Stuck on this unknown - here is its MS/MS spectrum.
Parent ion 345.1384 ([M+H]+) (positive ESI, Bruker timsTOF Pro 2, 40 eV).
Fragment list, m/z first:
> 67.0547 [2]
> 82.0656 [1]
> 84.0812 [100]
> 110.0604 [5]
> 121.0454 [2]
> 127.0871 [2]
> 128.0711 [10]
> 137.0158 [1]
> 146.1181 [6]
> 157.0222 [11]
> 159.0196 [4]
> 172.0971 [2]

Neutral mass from [M+H]+: 345.1384 - 1.0073 = 344.1311 Da.
formula_candidates=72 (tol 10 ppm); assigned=C16H22ClFN2O3; error=+2.4 ppm; rdbe=6
Fragment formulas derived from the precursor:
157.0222 C8H7ClF+, loss of C8H16N2O3
146.1181 C7H16NO2+, loss of C9H7ClFNO
128.0711 C6H10NO2+, loss of C10H13ClFNO
110.0604 C6H8NO+, loss of C10H15ClFNO2
84.0812 C5H10N+, loss of C11H13ClFNO3; tetrahydropyridinium (piperidine type)
Spectrum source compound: CC(NC(=O)N1CCCC(OCCO)C1)c1c(F)cccc1Cl, C16H22ClFN2O3.
